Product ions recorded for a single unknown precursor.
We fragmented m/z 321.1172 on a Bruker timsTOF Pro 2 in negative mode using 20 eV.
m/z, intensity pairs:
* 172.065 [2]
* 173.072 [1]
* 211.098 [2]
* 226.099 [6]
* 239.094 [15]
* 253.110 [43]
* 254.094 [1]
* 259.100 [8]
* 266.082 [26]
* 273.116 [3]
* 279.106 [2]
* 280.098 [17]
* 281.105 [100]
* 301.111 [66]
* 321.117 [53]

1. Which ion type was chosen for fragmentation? [M-H]-
2. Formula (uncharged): C15H16F2N4O2
3. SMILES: CC(=O)Nc1cc(C(=O)Nc2cnn(C)c2C(F)F)ccc1C
